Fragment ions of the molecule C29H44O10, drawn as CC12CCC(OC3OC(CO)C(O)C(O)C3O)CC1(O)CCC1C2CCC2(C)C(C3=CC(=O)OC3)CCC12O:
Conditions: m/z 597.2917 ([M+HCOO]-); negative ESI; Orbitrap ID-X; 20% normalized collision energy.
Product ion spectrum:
551.285 = 999, 161.045 = 817, 389.231 = 748, 179.055 = 300, 89.024 = 280, 101.024 = 267, 113.024 = 225, 71.013 = 225, 597.290 = 198, 143.034 = 179, 119.035 = 155, 44.998 = 113
